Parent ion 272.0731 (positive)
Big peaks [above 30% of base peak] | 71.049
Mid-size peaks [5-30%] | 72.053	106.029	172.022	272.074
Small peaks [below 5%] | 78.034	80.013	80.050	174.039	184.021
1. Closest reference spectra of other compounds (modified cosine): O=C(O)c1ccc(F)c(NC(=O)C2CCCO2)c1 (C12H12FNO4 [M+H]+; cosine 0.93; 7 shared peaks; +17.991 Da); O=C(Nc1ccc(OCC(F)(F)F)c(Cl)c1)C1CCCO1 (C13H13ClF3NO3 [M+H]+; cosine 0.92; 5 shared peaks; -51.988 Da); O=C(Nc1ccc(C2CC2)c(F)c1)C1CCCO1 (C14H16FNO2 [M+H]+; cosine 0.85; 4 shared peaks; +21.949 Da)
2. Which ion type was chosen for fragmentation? [M+H]+
3. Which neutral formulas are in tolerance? C12H11F2NO4 (+0.8 ppm), C9H12F3NO5 (-3.4 ppm), C6H15FN5O2PS (-3.6 ppm), C10H11ClFN5O (+8.1 ppm); 31 CHNOPSFCl formulas within 10 ppm
4. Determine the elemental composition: C12H11F2NO4
5. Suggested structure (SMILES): O=C(Nc1ccc2c(c1)OC(F)(F)O2)C1CCCO1
6. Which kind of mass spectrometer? Bruker timsTOF Pro 2
7. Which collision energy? stepped 20/40/60 eV
8. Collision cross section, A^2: 156.9
